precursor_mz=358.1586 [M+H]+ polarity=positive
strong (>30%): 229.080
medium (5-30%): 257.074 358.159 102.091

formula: C19H23N3O2S
smiles: CC1CN(C(=O)C2CCCc3sc(Nc4ccccc4)nc32)CCO1
instrument: Orbitrap ID-X
collision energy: NCE 30%
